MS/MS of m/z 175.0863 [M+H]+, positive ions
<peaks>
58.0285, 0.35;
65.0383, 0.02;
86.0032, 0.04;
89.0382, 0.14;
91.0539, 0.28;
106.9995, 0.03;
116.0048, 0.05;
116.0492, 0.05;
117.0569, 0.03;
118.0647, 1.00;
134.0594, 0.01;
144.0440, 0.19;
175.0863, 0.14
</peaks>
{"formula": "C10H10N2O", "fragments": "144.0440 C9H6NO+; 118.0647 C8H8N+; 58.0285 C2H4NO+", "np_class": "Alkaloids; Tryptophan alkaloids", "groups": "amide; benzene ring; indole", "smiles": "CNC(=O)c1cc2ccccc2[nH]1", "name": "N-methyl-1H-indole-2-carboxamide", "reported_from": "Neosartorya pseudofischeri, Aspergillus fischeri", "instrument": "Orbitrap ID-X", "collision_energy": "stepped or merged NCE 15/20/60"}
